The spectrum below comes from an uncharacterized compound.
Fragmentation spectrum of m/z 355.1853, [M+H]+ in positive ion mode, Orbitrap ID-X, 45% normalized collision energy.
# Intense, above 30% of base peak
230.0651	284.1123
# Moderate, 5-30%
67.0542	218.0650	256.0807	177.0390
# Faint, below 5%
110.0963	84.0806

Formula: C16H21F3N6
Smiles: n1c(C(F)(F)F)nn2c(N3CCCC(N4CCCC4)C3)cc(C)nc12
